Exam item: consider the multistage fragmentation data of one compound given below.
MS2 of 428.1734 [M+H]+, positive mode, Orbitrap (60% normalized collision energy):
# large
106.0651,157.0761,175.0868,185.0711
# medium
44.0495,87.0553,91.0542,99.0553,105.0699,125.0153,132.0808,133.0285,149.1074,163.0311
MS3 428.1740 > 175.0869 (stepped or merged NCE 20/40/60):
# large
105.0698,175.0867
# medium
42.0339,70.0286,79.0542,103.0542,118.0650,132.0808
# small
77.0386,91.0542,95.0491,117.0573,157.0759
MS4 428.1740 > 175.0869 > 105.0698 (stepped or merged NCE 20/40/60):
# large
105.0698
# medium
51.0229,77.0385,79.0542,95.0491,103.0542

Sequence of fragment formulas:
C23H27ClN3O3+ -(C13H16ClNO2)-> C10H11N2O+
Best-fit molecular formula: C23H26ClN3O3
SMILES: O=C1NCCN(C(=O)NCC2(c3cccc(Cl)c3)CCOCC2)C1c1ccccc1
